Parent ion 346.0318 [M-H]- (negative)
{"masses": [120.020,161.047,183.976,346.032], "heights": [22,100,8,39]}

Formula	C14H14BrN5O
Precursor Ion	C14H13BrN5O-
Fragments	183.976 C7H7BrN-, 161.047 C7H5N4O-
Name	2-(5-amino-4-cyano-3-methyl-1H-pyrazol-1-yl)-N-(4-bromo-3-methylphenyl)acetamide
Smiles	Cc1cc(NC(=O)Cn2nc(C)c(C#N)c2N)ccc1Br
Instrument	Bruker timsTOF Pro 2
Collision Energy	20 eV
Ccs	177.3
